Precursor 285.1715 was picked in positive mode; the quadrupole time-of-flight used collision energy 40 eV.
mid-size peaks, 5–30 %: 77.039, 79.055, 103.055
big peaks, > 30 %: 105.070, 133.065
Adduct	[M+H]+
Candidate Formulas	C16H20N4O (+1.8 ppm), C14H25N2O2P (-4.0 ppm), C10H22F2N4O3 (-6.2 ppm), C11H20F4N4 (+6.4 ppm), C13H26F2O2S (+7.3 ppm); 16 CHNOPSFCl formulas within 10 ppm
Formula	C16H20N4O
Precursor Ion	C16H21N4O+
Fragments	133.065 C9H9O+, 105.070 C8H9+, 103.055 C8H7+, 77.039 C6H5+
Rdbe	9
Smiles	Cc1ccc(C(=O)N2CCCCC2c2nc[nH]n2)c(C)c1
